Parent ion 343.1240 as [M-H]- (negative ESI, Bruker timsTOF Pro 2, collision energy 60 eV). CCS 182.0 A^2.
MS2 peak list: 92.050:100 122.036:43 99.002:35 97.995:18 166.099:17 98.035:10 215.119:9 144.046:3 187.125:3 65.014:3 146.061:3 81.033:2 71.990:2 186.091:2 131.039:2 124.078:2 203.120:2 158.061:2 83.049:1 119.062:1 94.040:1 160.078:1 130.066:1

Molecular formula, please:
C17H20N4O2S
Substructures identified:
amide; tertiary amine; benzene ring; piperidine; thiazole
Elucidated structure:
O=C(CN1CCCC(C(=O)Nc2ccccc2)C1)Nc1nccs1
